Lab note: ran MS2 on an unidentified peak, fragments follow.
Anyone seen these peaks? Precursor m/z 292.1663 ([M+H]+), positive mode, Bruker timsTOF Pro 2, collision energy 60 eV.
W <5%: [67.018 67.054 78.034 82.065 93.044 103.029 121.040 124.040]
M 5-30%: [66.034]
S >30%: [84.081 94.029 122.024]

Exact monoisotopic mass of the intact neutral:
291.1583
Annotated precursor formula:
C15H22N3O3+
Dominant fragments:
122.024 C6H4NO2+, 94.029 C5H4NO+, 84.081 C5H10N+, 67.018 C4H3O+, 66.034 C4H4N+
Which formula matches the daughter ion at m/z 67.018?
C4H3O+
Interpret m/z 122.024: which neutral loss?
C9H18N2O
Empirical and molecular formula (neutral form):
C15H21N3O3
Calc. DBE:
7
Can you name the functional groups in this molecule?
amide, lactam, pyridine
Proposed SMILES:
O=C(NC1CCCCNC1=O)c1cccnc1OC(C)C
